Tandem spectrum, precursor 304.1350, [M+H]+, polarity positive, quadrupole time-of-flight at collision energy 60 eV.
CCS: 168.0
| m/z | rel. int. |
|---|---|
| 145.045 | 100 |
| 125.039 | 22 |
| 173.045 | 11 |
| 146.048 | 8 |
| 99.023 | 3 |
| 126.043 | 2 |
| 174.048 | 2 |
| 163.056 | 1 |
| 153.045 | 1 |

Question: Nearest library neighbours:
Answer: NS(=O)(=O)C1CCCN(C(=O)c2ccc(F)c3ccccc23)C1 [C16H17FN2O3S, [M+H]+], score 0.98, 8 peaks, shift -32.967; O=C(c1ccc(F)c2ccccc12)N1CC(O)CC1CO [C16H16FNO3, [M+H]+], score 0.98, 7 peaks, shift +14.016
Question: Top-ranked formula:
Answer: C17H18FNO3
Question: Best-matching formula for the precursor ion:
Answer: C17H19FNO3+
Question: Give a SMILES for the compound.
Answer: N1(C(=O)c2ccc(F)c3ccccc23)CC(OC)CC1CO
